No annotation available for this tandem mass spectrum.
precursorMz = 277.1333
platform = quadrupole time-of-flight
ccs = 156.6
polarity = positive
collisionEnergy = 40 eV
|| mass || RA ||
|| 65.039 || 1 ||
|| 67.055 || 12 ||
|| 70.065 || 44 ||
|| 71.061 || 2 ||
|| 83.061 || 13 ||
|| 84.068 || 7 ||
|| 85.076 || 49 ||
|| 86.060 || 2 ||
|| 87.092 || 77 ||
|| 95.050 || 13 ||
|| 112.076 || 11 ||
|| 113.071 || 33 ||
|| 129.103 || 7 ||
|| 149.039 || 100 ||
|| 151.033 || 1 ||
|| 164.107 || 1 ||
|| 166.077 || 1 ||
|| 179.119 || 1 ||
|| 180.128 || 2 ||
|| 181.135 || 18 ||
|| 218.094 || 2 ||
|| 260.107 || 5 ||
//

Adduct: [M+H]+
Formula: C10H20N4O3S
Smiles: NC1(CC(=O)N2CCN(S(N)(=O)=O)CC2)CCC1
